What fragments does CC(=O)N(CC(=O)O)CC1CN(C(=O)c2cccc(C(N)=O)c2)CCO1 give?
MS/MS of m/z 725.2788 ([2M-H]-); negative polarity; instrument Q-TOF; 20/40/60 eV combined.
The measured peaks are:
    [164.036,9] C8H6NO3-
    [245.092,7] C13H13N2O3-
    [320.124,10] C15H18N3O5-
    [362.135,100] C17H20N3O6-
